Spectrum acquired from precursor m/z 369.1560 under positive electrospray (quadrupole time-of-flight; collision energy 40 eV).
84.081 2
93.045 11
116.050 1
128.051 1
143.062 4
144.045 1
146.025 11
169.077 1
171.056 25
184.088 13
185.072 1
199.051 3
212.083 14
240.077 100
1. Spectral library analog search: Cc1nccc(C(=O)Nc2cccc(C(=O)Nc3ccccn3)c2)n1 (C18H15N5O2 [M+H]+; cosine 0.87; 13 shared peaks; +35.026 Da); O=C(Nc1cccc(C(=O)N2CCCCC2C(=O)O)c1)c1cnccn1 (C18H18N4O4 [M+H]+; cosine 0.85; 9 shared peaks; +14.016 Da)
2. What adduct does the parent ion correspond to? [M+H]+
3. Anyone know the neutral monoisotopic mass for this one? 368.1485
4. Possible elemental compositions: C19H20N4O4 (+0.7 ppm), C17H28ClF2O2P (+1.0 ppm), C16H24ClF3N2O2 (+2.4 ppm), C17H25N2O5P (-3.8 ppm), C14H18F2N8O2 (-9.1 ppm); 85 CHNOPSFCl formulas within 10 ppm
5. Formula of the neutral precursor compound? C19H20N4O4
6. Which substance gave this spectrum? 1-[3-(2-methylpyrimidine-4-amido)benzoyl]piperidine-2-carboxylic acid
7. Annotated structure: Cc1nccc(C(=O)Nc2cccc(C(=O)N3CCCCC3C(=O)O)c2)n1
